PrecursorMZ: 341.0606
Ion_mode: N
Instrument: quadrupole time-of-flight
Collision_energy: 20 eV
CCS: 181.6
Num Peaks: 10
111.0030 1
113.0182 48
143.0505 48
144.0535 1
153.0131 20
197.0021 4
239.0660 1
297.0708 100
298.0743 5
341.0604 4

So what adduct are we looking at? [M-H]-. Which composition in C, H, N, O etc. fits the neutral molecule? C17H14N2O4S. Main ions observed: 297.0708 C16H13N2O2S-, 197.0021 C7H5N2O3S-, 153.0131 C6H5N2OS-, 143.0505 C10H7O-, 113.0182 C4H5N2S-. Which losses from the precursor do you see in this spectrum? CO2 (carbon dioxide) to 297.0708. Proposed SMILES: O=C(COc1cccc2ccccc12)NCc1nc(C(=O)O)cs1.
